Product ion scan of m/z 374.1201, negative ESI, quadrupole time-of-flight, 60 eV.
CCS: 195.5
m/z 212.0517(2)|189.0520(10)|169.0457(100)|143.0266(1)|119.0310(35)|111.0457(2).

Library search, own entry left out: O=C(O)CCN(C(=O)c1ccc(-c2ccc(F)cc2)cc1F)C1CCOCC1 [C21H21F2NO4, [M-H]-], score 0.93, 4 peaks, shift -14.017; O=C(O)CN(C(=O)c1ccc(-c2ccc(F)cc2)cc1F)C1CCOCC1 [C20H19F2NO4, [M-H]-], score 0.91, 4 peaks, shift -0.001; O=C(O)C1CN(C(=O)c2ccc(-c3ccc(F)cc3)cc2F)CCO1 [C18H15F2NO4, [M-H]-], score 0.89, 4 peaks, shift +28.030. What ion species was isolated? [M-H]-. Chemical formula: C20H19F2NO4. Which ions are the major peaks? 189.0520 C12H7F2-, 169.0457 C12H6F-. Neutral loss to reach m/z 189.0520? C8H11NO4. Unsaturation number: 11. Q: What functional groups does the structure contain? carboxylic acid, amide, benzene ring, aryl fluoride. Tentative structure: O=C(O)CC1(NC(=O)c2ccc(-c3ccc(F)cc3)cc2F)CCOCC1.
